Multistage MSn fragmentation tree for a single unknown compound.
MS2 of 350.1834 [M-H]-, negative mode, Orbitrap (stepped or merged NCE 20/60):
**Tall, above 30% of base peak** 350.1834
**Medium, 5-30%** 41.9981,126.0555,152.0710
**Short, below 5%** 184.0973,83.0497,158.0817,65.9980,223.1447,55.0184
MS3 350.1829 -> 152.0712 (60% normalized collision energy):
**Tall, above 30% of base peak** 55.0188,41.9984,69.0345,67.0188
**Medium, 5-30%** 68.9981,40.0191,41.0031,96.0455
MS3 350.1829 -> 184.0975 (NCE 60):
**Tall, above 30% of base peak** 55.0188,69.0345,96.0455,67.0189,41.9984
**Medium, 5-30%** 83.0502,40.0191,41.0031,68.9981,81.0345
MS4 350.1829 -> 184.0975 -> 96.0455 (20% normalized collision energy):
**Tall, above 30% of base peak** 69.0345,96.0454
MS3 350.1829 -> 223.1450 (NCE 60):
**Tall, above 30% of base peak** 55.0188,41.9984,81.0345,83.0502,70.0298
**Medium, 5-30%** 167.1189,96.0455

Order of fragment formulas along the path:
C16H24N5O4- -(C8H14N4O2)-> C8H10NO2-
C16H24N5O4- -(C7H10N4O)-> C9H14NO3- -(C4H8O2)-> C5H6NO-
C16H24N5O4- -(C4H5N3O2)-> C12H19N2O2-
Question: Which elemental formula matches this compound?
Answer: C16H25N5O4
Question: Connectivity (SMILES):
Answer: COC1(C(=O)NC2CCN(C(=O)c3cn[nH]n3)C(C)C2)CCCOC1
